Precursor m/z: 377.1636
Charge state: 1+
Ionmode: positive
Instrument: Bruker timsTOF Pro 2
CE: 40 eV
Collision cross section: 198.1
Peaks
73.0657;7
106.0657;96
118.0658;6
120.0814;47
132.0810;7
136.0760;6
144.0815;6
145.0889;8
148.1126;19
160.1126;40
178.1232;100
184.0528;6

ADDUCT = [M+H]+
FORMULA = C20H25ClN2O3
SMILES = c1(N(CC(=O)Nc2cc(C)c(Cl)cc2OC)CC(O)CC)ccccc1
